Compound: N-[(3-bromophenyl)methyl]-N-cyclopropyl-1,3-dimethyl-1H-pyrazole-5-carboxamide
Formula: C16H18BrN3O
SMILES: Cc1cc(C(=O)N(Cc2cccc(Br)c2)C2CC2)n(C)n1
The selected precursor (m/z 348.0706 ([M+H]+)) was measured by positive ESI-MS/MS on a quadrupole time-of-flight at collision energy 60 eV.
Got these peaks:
ProductMz  I(rel)  Annotation
81.0448  83  C4H5N2+
89.0384  42  C7H5+
90.0464  82  C7H6+
92.0497  5
95.0604  23  C5H7N2+
96.0682  25  C5H8N2+
97.0761  10  C5H9N2+
108.0683  15
109.0399  10  C5H5N2O+
109.0765  34
119.0605  7
123.0555  29  C6H7N2O+
123.0921  67
136.0876  5  C7H10N3+
147.0556  8  C8H7N2O+
151.0873  5
164.0825  52  C8H10N3O+
168.9654  100  C7H6Br+
178.0972  5  C9H12N3O+
CCS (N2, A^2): 174.0
